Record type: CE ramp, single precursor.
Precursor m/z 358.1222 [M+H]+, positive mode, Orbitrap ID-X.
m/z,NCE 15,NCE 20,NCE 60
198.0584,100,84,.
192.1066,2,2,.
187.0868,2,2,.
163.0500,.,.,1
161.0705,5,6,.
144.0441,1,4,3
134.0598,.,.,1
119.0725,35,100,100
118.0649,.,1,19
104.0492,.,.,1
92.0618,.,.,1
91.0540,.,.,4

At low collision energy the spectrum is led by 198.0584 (C9H12NO2S+); at high energy, 119.0725 (C8H9N+) takes over.
{"fragments": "198.0584 C9H12NO2S+, 119.0725 C8H9N+, 118.0649 C8H8N+", "formula": "C18H19N3O3S", "smiles": "CC(NC(=O)c1cccc(CC#N)c1)c1ccccc1NS(C)(=O)=O"}
